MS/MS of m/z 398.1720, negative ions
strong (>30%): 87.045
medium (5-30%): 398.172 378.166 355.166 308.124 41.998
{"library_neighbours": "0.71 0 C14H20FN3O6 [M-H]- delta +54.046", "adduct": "[M-H]-", "formula": "C18H26FN3O6", "diagnostic_ions": "41.998 = cyanate", "class": "Pyrimidine nucleosides / Pyrimidine 2-deoxyribonucleosides", "smiles": "FC1(C)C(OC(=O)C(C)C)C(COC(=O)C(C)C)OC1n1ccc(N)nc1=O", "name": "Mericitabine", "instrument": "Orbitrap ID-X, MSn scans merged into one pseudo-MS2", "collision_energy": "stepped or merged NCE 15/20/40/60"}
